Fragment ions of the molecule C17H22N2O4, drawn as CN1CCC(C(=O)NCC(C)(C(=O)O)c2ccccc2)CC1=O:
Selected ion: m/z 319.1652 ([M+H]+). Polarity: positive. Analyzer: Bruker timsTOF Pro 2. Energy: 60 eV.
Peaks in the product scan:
> 30 %: m/z 84.0812 115.0545 112.0759 94.0654 117.0691 134.0960 140.0709
5–30 %: m/z 139.0877 122.0597 91.0556 96.0452 77.0391 79.0552 107.0494 119.0734 105.0698
≤ 5 %: m/z 83.0742 71.0497 67.0550 70.0639
Collision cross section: 170.8
